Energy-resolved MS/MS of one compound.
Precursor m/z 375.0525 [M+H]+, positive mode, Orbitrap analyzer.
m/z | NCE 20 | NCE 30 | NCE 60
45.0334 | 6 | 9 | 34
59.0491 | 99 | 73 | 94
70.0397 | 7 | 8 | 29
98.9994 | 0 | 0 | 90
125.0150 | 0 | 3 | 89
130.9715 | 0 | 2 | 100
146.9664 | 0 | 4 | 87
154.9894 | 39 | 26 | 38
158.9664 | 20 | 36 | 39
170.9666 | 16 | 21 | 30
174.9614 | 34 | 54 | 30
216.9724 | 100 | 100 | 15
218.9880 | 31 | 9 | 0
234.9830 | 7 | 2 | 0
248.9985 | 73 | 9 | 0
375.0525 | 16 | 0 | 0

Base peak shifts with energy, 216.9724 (C8H6ClO3S+) first, then 130.9715 (C5H4ClS+) at the top of the ramp.
What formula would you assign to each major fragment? 248.9985 C9H10ClO4S+, 218.9880 C8H8ClO3S+, 216.9724 C8H6ClO3S+, 174.9614 C6H4ClO2S+, 170.9666 C7H4ClOS+, 158.9664 C6H4ClOS+, 146.9664 C5H4ClOS+, 130.9715 C5H4ClS+
Give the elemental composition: C13H15ClN4O5S
Any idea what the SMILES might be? COCCOc1ccc(Cl)cc1S(=O)(=O)NC(=O)Cn1cncn1
